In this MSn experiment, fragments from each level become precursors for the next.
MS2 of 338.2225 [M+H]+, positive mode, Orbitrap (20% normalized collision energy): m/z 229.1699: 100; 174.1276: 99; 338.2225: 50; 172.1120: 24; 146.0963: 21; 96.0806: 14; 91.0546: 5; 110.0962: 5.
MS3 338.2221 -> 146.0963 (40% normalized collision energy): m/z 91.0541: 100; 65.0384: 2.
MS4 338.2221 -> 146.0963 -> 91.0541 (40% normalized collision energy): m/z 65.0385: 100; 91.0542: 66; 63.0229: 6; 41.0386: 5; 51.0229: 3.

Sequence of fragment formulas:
C21H28N3O+ -(C11H16N2O)-> C10H12N+ -(C3H5N)-> C7H7+
Formula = C21H27N3O
Name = 4-{[1-(1-benzylpiperidin-4-yl)azetidin-3-yl]oxy}-2-methylpyridine
Smiles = Cc1cc(OC2CN(C3CCN(Cc4ccccc4)CC3)C2)ccn1
